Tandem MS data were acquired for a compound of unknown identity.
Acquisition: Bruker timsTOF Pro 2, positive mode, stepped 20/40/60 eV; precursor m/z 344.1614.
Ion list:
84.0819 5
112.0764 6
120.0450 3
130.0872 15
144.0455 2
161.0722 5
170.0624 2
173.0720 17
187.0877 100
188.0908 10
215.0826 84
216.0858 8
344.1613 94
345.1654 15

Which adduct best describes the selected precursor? [M+H]+
Any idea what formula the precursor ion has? C18H22N3O4+
Can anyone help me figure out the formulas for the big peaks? 215.0826 C12H11N2O2+, 187.0877 C11H11N2O+, 173.0720 C10H9N2O+, 130.0872 C6H12NO2+, 112.0764 C6H10NO+
Determine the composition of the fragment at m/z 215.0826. C12H11N2O2+
Which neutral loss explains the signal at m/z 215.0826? C6H11NO2
Which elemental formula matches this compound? C18H21N3O4
Unsaturation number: 10
Contained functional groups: carboxylic acid; amide; benzene ring; piperidine; pyrimidine
Q: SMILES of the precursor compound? O=C(O)C1CCCN(C(=O)CCCc2nc3ccccc3c(=O)[nH]2)C1
Compound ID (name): 1-[4-(4-oxo-3,4-dihydroquinazolin-2-yl)butanoyl]piperidine-3-carboxylic acid
